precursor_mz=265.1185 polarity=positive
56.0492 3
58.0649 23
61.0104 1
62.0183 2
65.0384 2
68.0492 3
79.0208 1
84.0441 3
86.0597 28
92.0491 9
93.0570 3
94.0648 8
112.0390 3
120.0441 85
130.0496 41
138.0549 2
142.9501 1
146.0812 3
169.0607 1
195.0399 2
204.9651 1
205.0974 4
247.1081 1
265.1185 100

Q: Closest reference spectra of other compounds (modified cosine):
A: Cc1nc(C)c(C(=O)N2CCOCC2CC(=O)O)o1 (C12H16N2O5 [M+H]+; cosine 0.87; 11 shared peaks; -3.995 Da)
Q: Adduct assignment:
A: [M+H]+
Q: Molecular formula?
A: C13H16N2O4
Q: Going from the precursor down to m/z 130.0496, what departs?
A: C8H9NO
Q: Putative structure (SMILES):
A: O=C(O)CC1COCCN1C(=O)Cc1ccncc1
Q: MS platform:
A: Orbitrap ID-X
Q: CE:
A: merged NCE 20/30/45/60
